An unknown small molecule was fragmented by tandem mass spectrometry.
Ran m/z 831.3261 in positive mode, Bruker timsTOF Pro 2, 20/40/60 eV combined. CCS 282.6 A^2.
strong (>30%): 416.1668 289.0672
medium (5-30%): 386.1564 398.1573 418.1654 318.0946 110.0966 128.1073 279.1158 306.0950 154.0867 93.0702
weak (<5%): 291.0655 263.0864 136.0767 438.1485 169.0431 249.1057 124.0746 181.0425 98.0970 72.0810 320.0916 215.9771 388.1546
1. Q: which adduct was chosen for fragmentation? [2M+H]+
2. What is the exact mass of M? 415.1599
3. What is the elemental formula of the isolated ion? C36H59N6O8S4+
4. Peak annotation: 416.1668 C18H30N3O4S2+, 386.1564 C17H28N3O3S2+, 289.0672 C11H17N2O3S2+, 279.1158 C14H19N2O2S+, 154.0867 C8H12NO2+, 128.1073 C7H14NO+, 110.0966 C7H12N+, 93.0702 C7H9+
5. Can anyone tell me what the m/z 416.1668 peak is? C18H30N3O4S2+
6. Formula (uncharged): C18H29N3O4S2
7. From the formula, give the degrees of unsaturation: 6
8. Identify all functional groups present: sulfonamide; urea; piperidine; thiophene
9. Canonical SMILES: CCN(CC)S(=O)(=O)c1ccc(CCNC(=O)N2CCC3(CCO3)CC2)s1
